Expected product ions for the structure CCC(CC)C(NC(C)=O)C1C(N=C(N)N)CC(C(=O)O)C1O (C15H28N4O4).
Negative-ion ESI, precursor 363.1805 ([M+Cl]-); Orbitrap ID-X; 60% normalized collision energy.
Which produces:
intense, >30%: [58.0294, 83.0498]
moderate, 5-30%: [41.0141, 41.9981, 65.0392, 100.0400, 140.1078, 147.1174, 165.1279, 206.1656]
faint, <5%: [81.0341, 126.0560, 191.1066]
